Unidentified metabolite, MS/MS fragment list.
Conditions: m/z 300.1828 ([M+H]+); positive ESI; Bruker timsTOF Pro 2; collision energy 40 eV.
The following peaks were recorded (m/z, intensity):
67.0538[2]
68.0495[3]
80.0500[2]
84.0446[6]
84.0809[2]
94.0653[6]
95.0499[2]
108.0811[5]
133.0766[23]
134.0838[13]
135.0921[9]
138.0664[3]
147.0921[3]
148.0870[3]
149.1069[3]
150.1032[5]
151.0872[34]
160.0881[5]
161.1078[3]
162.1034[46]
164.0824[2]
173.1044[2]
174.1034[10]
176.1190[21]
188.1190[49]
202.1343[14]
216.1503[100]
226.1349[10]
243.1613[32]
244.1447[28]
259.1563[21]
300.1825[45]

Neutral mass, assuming [M+H]+: 300.1828 - 1.0073 = 299.1755 Da.
15 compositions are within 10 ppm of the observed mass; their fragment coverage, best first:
C16H21N5O +3.1 ppm, 99%
C13H22FN5O2 -0.8 ppm, 57%
C14H26N3O2P -2.5 ppm, 42%
C13H25N5OS -8.2 ppm, 42%
Most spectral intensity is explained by C16H21N5O; it sits at +3.1 ppm with RDBE 9.
With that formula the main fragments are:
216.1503 C13H18N3+, loss of C3H4N2O
188.1190 C11H14N3+, loss of C5H8N2O
162.1034 C9H12N3+, loss of C7H10N2O
151.0872 C8H11N2O+, loss of C8H11N3
133.0766 C8H9N2+, loss of C8H13N3O
Parts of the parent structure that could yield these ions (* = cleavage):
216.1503 *C1CCCN(c2cc(C)nc(C3CC3)n2)C1
151.0872 *CCCC(C*)c1nc(C)no1
133.0766 *c1cc(C)nc(C2CC2)n1
Our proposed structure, Cc1cc(N2CCCC(c3nc(C)no3)C2)nc(C2CC2)n1, matches the formula C16H21N5O.
